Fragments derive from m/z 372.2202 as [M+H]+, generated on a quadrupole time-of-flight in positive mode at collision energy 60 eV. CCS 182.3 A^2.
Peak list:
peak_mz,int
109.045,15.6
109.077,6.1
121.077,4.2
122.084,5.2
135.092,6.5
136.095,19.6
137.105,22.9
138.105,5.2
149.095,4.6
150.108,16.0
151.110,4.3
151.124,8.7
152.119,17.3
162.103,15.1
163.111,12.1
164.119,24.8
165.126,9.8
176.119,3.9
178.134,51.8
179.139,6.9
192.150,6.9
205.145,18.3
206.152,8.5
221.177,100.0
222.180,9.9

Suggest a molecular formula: C20H26FN5O. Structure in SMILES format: Cc1cc(N2CCN(C(=O)NCc3ccc(F)cc3)CC2)nc(C(C)C)n1.
